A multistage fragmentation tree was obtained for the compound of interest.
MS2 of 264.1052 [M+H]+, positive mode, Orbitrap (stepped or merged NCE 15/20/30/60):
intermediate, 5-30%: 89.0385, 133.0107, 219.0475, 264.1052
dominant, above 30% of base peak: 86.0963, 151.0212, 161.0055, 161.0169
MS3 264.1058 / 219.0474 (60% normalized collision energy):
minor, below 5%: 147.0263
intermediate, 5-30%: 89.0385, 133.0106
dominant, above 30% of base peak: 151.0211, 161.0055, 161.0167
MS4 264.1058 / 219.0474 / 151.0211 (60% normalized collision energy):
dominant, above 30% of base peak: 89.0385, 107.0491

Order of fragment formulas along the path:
C14H18NO2S+, minus C2H7N gives C12H11O2S+
Based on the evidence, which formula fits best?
C14H17NO2S
Structure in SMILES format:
CCN(CC(C)O)C(=O)c1ccc2sccc2c1
